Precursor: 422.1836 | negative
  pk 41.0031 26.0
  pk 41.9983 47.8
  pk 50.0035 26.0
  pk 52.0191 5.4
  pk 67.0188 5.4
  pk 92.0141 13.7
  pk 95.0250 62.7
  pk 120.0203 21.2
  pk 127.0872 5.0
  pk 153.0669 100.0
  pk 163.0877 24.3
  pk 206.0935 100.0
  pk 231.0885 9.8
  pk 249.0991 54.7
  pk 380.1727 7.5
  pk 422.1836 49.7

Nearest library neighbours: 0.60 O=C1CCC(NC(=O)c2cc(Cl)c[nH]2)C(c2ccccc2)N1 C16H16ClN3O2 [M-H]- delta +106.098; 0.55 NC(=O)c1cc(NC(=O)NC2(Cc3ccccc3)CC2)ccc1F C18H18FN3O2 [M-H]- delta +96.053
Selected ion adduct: [M-H]-
Candidate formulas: C22H25N5O4 (+0.5 ppm), C15H31F2NO10 (-1.7 ppm), C20H30FN5S2 (-4.2 ppm); 59 CHNOPSFCl formulas within 5 ppm
Formula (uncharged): C22H25N5O4
Give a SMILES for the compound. CC(=O)N1CCC(NC(=O)C2CCCCN2C(=O)c2ccc(=O)[nH]n2)c2ccccc21
Instrument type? Orbitrap ID-X, MSn scans merged into one pseudo-MS2
CE: NCE 20/30/40/45/60 merged
